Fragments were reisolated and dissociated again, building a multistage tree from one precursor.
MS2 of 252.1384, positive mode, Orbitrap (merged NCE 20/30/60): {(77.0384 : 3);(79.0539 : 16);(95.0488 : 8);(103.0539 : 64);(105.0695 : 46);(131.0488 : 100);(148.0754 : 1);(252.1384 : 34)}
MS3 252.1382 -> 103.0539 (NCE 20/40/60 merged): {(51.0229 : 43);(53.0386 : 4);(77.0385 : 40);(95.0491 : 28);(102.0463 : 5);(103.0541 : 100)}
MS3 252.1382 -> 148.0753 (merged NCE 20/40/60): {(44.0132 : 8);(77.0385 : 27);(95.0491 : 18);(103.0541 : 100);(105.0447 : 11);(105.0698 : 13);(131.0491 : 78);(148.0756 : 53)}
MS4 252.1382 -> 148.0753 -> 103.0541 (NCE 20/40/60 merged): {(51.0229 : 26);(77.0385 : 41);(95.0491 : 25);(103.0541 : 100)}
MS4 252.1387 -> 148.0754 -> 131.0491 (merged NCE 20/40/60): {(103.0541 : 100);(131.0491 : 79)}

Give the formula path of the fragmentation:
C17H18NO+ -(C9H11NO)-> C8H7+
C17H18NO+ -(C8H8)-> C9H10NO+ -(CH3NO)-> C8H7+
C17H18NO+ -(C8H8)-> C9H10NO+ -(H3N)-> C9H7O+
Q: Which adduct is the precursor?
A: [M+H]+
Q: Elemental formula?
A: C17H17NO
Q: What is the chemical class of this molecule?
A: Phenylpropanoids and polyketides > Cinnamic acids and derivatives > Cinnamic acid amides
Q: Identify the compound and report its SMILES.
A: O=C(C=Cc1ccccc1)NCCc1ccccc1
Q: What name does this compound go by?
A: N-Phenethylcinnamamide
